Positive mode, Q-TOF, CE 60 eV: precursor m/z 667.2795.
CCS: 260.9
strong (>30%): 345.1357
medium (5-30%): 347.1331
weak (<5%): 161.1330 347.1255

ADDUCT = [2M+Na]+
FORMULA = C17H23ClN2O2
SMILES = CC(NC(=O)CCc1ccccc1Cl)C(=O)NC1CCCC1
